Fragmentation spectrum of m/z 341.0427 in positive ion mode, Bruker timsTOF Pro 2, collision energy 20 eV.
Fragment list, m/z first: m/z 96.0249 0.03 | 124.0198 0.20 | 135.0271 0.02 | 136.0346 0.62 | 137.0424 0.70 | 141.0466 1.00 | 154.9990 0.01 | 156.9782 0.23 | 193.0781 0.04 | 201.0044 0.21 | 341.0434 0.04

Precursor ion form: [M+H]+
Best-fit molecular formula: C14H13FN2O3S2
Suggested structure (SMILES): CC1CC(NC(=O)c2ccc(F)cn2)c2ccsc2S1(=O)=O
